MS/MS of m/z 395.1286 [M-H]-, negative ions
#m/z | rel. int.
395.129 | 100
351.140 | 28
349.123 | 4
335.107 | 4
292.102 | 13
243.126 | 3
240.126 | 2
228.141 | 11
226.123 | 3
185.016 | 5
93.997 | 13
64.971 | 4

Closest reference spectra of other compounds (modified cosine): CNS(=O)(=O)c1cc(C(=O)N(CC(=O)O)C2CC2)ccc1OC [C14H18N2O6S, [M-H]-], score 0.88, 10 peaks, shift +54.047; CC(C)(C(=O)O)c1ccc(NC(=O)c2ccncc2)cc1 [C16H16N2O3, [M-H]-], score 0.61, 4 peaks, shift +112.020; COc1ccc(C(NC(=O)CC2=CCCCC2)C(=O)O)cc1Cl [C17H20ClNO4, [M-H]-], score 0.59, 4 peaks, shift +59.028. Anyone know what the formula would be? C18H24N2O6S. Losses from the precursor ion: CO2 (carbon dioxide) to 351.140, CH2O2 (formic acid (or H2O + CO)) to 349.123. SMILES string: CNS(=O)(=O)c1cc(C(=O)N2C(C(=O)O)CC3CCCCC32)ccc1OC. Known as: 1-[4-methoxy-3-(methylsulfamoyl)benzoyl]-octahydro-1H-indole-2-carboxylic acid. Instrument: Bruker timsTOF Pro 2. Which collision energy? 20/40/60 eV combined. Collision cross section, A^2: 189.1.
